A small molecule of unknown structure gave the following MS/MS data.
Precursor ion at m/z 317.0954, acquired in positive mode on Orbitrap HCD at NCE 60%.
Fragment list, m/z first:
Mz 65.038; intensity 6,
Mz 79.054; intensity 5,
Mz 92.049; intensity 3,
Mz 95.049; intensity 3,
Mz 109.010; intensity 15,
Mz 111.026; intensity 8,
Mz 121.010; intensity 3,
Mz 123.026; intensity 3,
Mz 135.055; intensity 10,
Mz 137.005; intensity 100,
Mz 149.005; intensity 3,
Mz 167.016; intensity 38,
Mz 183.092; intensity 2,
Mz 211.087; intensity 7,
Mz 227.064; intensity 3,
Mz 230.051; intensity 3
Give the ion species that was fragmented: [M+H]+. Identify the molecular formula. C16H16N2O3S. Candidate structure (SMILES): c1ccc(NC(=O)c2cc3c(s2)CCOC3)cc1NC(C)=O.
